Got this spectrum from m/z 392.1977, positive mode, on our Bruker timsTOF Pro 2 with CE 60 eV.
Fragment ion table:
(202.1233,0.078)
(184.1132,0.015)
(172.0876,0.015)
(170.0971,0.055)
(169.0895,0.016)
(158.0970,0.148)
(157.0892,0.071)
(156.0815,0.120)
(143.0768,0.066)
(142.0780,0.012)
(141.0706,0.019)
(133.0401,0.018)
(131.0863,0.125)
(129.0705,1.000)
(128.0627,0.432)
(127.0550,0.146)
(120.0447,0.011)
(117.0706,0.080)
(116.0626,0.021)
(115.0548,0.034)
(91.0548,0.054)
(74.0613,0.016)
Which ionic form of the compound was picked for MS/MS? [M+H]+
State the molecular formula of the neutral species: C23H25N3O3
Compound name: 4'-{[3-(4-ethoxyphenyl)-1,2,4-oxadiazol-5-yl]methyl}-2,3-dihydrospiro[indene-1,2'-morpholine]
Identify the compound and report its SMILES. CCOc1ccc(-c2noc(CN3CCOC4(CCc5ccccc54)C3)n2)cc1
